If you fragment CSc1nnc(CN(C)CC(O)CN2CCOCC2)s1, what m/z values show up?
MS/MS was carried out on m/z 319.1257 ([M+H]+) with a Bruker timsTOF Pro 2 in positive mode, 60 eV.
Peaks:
strong (>30%): 100.0765 102.0920
medium (5-30%): 70.0653 72.0809 98.0607
weak (<5%): 88.0753 90.9676 130.0875 144.1026
Ion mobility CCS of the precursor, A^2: 167.9
